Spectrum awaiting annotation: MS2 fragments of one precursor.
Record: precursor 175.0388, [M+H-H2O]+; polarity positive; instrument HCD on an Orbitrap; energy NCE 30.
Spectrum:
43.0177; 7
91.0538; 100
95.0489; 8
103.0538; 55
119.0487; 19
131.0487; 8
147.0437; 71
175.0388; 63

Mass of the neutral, [M+H-H2O]+ basis: 175.0388 + 17.0033 = 192.0421 Da
Formula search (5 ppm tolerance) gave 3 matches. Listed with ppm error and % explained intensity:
C8H10F2OS +0.2 ppm, 58%
C10H8O4 -0.9 ppm, 100%
C5H9ClN4O2 +3.6 ppm, 3%
Evidence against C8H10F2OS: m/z 147.0437 is matched only by C9H7O2+ from C10H8O4.
C10H8O4 (-0.9 ppm, RDBE 7) gives the best fit to the product ions.
Interpretation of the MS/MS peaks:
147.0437 C9H7O2+, loss of carbon monoxide (CO)
131.0487 C9H7O+, loss of carbon dioxide (CO2)
119.0487 C8H7O+, loss of C2O2
103.0538 C8H7+, loss of C2O3
91.0538 C7H7+, loss of C3O3
Substructure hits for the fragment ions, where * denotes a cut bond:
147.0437 *c1oc2ccccc2c1CO
131.0487 *Cc1c(*)oc2ccccc12
119.0487 *c1oc2ccccc2c1*
So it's O=C(O)c1oc2ccccc2c1CO, which fits C10H8O4.
